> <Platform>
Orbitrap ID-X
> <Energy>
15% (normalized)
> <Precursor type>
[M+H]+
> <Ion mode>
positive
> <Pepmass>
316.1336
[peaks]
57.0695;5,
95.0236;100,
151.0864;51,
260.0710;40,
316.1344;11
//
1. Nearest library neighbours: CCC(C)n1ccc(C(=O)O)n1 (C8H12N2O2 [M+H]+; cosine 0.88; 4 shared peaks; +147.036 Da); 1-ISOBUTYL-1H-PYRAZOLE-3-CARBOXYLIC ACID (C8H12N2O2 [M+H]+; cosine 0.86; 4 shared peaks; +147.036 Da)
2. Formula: C13H21N3O4S
3. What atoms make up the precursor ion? C13H22N3O4S+
4. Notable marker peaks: 57.0695 = butyl cation
5. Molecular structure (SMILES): CC(C)(C)n1cc(C(=O)NS(=O)(=O)C2CCCOC2)cn1
